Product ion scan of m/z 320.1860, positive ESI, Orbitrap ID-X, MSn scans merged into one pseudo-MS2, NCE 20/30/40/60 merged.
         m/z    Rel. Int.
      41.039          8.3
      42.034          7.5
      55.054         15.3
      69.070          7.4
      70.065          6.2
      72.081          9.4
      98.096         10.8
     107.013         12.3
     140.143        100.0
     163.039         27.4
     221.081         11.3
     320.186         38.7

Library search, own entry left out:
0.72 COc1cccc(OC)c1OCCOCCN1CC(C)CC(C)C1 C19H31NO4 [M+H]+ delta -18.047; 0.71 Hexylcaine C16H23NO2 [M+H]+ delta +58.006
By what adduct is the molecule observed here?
[M+H]+
Give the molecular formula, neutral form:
C18H25NO4
Label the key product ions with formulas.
221.081 C12H13O4+; 163.039 C9H7O3+; 140.143 C9H18N+; 107.013 C6H3O2+; 55.054 C4H7+
What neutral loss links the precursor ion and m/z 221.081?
C6H13N
What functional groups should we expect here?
ester; tertiary amine; benzene ring; piperidine
SMILES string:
CC1CCN(CC(C)OC(=O)c2ccc3c(c2)OCCO3)CC1
